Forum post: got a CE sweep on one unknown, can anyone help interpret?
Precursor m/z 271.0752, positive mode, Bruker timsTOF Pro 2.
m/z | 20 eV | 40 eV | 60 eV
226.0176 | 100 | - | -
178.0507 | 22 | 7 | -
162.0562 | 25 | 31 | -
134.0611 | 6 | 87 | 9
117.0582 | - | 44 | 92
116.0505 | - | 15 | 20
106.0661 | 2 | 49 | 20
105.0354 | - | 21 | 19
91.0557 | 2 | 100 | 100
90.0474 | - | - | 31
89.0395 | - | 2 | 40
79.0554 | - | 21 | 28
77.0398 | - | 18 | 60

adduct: [M+H]+
fragments: 226.0176 C9H8NO4S+, 162.0562 C9H8NO2+, 134.0611 C8H8NO+, 117.0582 C8H7N+, 116.0505 C8H6N+, 106.0661 C7H8N+, 90.0474 C7H6+, 89.0395 C7H5+
formula: C11H14N2O4S
smiles: CN(C)S(=O)(=O)c1ccc(N2CCOC2=O)cc1
